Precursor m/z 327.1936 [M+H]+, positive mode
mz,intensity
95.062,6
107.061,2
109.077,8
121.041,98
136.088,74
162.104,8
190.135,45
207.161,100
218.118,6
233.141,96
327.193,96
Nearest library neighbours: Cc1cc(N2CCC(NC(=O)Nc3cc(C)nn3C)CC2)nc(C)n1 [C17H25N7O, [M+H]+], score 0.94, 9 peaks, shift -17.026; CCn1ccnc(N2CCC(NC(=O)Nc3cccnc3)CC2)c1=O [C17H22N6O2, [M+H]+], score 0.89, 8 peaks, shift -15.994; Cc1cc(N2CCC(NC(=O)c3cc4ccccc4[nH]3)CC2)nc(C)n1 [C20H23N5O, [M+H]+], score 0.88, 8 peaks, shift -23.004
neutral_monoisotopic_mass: 326.1855
Which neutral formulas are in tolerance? C14H23FN6O2 (-1.0 ppm), C17H22N6O (+2.5 ppm), C17H30N2S2 (+3.9 ppm), C14H26N6OS (-7.8 ppm); 33 CHNOPSFCl formulas within 10 ppm
Identify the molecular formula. C17H22N6O
Assigned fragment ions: 233.141 C12H17N4O+; 207.161 C11H19N4+; 190.135 C11H16N3+; 136.088 C7H10N3+; 121.041 C6H5N2O+
Resolved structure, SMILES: c1nc(CC)cc(N2CCC(NC(=O)Nc3cccnc3)CC2)n1
MS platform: Bruker timsTOF Pro 2
Energy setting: stepped 20/40/60 eV
Collision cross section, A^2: 182.5
